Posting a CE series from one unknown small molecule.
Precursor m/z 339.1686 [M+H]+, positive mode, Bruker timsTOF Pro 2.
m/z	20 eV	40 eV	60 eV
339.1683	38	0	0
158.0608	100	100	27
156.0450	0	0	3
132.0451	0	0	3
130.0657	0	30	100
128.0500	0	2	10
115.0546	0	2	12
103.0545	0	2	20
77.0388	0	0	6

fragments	158.0608 C10H8NO+, 128.0500 C9H6N+
formula	C18H21F3N2O
smiles	CCCC1(C(F)(F)F)CCCN1Cc1cc2ccccc2[nH]c1=O
